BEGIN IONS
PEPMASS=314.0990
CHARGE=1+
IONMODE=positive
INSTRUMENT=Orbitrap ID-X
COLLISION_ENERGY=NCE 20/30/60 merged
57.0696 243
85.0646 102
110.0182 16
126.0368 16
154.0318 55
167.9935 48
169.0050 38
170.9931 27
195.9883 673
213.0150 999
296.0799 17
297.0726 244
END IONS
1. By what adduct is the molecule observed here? [M+H]+
2. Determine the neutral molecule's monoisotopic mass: 313.0919
3. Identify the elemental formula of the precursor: C13H20N3O2S2+
4. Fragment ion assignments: 297.0726 C13H17N2O2S2+; 213.0150 C8H9N2OS2+; 195.9883 C8H6NOS2+
5. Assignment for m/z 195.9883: C8H6NOS2+
6. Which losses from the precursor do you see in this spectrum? H3N (ammonia) to 297.0726
7. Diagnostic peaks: 57.0696 = butyl cation
8. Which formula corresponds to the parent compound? C13H19N3O2S2
9. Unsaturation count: 6
10. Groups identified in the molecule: amide, thiophene
11. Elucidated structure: Cc1sc(NC(=S)NC(=O)CC(C)C)c(C(N)=O)c1C
